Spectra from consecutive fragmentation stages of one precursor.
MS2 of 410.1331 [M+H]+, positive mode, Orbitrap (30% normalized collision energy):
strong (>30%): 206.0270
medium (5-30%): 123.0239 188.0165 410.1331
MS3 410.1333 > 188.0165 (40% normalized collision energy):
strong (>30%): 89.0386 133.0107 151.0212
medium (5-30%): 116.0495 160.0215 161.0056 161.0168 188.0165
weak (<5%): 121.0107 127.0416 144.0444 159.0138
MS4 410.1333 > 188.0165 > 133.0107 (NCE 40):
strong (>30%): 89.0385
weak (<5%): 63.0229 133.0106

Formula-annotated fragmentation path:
C22H21FN3O2S+ -(C12H15FN2O)-> C10H6NOS+ -(C2HNO)-> C8H5S+
- What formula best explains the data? C22H20FN3O2S
- Molecular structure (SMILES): O=C(c1cccc(F)c1)N1CCCN(C(=O)c2ncsc2-c2ccccc2)CC1
- Record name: 1-(3-fluorobenzoyl)-4-(5-phenyl-1,3-thiazole-4-carbonyl)-1,4-diazepane
